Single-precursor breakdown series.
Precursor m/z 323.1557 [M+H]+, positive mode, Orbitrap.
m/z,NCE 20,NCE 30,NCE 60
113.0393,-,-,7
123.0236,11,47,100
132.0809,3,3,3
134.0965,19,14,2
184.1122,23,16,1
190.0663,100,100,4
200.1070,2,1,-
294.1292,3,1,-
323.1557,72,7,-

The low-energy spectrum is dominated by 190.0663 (C11H9FNO+), the high-energy spectrum by 123.0236 (C7H4FO+).
Can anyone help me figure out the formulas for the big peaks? 190.0663 C11H9FNO+, 184.1122 C13H14N+, 134.0965 C9H12N+, 123.0236 C7H4FO+. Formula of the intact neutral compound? C20H19FN2O. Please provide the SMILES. O=C(NCC#CCN1CCc2ccccc2C1)c1cccc(F)c1.
